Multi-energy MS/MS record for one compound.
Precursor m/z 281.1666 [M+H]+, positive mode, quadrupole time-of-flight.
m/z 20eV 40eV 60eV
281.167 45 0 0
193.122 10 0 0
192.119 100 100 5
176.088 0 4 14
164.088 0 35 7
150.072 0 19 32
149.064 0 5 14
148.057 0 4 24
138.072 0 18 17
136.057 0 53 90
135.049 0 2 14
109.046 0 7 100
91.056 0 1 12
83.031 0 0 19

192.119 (C12H15FN+) dominates at low energy and 109.046 (C7H6F+) at high energy.
Q: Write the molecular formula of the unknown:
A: C15H21FN2O2
Q: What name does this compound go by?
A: N-[1-(2-fluoro-5-methylphenyl)piperidin-3-yl]-2-methoxyacetamide
Q: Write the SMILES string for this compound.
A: COCC(=O)NC1CCCN(c2cc(C)ccc2F)C1
